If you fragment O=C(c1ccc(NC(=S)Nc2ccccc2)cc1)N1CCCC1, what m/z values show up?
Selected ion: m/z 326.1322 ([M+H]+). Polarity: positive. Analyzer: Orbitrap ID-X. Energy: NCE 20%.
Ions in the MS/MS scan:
162.0007/30 (C8H4NOS+), 191.1174/76 (C11H15N2O+), 208.0788/62, 233.0741/999 (C12H13N2OS+), 326.1323/606 (C18H20N3OS+)
